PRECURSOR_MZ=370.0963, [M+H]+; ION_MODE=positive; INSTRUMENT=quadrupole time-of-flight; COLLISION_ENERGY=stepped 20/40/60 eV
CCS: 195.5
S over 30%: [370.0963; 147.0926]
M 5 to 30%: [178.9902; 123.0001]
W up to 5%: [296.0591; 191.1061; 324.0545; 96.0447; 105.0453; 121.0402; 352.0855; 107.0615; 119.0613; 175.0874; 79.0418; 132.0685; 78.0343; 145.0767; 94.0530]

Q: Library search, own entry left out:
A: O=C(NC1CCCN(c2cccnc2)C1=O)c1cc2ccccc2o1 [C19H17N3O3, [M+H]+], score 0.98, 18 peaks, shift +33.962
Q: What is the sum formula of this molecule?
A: C19H16ClN3O3
Q: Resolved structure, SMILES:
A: O=C(NC1CCCN(c2cccnc2)C1=O)c1cc2cc(Cl)ccc2o1
